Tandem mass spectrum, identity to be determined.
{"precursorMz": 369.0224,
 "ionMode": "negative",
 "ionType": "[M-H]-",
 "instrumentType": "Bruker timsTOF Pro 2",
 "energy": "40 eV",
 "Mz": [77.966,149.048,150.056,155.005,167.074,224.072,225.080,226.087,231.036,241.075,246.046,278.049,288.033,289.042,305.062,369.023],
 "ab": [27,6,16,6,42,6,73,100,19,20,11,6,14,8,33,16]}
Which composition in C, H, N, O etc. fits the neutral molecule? C14H14N2O6S2
Substructures: ester, methoxy, aniline nitrogen, sulfonamide, benzene ring
What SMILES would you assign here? COC(=O)c1cccc(NS(=O)(=O)c2ccc(S(N)(=O)=O)cc2)c1
Name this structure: methyl 3-(4-sulfamoylbenzenesulfonamido)benzoate
